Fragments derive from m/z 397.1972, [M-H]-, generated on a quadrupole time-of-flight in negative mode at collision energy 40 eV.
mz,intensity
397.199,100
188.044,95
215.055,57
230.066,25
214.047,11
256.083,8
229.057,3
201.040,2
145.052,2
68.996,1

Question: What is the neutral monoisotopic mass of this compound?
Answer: 398.2042
Question: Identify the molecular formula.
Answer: C18H25F3N6O
Question: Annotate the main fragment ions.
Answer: 256.083 C10H9F3N5-; 230.066 C8H7F3N5-; 215.055 C8H6F3N4-
Question: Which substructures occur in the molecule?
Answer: tertiary amine, piperidine, trifluoromethyl
Question: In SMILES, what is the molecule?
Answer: Cc1c(NC2CCN(CC3CCOC3)CC2)nn2c(C(F)(F)F)nnc2c1C
